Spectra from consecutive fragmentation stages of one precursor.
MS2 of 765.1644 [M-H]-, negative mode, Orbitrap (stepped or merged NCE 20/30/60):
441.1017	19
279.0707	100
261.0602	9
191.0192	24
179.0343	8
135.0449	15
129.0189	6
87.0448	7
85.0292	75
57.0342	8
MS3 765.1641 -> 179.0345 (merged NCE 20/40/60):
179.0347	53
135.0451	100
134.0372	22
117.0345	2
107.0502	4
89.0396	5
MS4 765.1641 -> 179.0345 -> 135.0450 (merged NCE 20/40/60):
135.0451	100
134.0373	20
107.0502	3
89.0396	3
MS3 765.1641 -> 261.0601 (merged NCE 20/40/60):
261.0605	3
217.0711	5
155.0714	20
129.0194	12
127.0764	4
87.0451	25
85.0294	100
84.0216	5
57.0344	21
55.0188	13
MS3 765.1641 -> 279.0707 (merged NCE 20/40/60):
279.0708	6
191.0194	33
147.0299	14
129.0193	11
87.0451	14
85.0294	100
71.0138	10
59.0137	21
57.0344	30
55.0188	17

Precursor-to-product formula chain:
C37H33O18- -(C28H26O14)-> C9H7O4- -(CO2)-> C8H7O2-
{"formula": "C37H34O18", "smiles": "c1cc(C=CC(=O)OC(C(OC(=O)C(C)C)C(=O)O)C(OC(=O)C=Cc2ccc(O)c(O)c2)C(OC(=O)C=Cc2ccc(O)c(O)c2)C(=O)O)cc(O)c1O"}
